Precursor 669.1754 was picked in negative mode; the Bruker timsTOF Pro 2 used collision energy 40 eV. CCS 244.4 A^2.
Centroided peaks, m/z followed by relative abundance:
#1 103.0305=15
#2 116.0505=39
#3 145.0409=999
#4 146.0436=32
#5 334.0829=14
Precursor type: [2M-H]-. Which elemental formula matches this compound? C18H13N3O4. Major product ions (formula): 145.0409 C8H5N2O-; 116.0505 C8H6N-. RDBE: 14. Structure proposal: c1ccc2c(c1)C(C(=O)O)CN2C(=O)c1cc(-c2ccncc2)on1. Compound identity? 1-[5-(pyridin-4-yl)-1,2-oxazole-3-carbonyl]-2,3-dihydro-1H-indole-3-carboxylic acid.
